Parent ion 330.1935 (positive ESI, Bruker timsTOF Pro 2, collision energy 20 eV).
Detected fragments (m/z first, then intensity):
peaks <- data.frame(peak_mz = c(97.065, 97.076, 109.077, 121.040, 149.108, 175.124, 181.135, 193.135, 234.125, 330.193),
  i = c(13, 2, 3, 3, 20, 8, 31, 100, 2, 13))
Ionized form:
[M+H]+
What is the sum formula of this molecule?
C17H23N5O2
Exercise: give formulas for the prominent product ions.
193.135 C11H17N2O+, 181.135 C10H17N2O+, 175.124 C11H15N2+, 149.108 C9H13N2+, 97.065 C6H9O+
RDB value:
9
Q: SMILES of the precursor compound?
c1(C2OCCCC2CNC(=O)c2cncnc2C)cnn(CC)c1
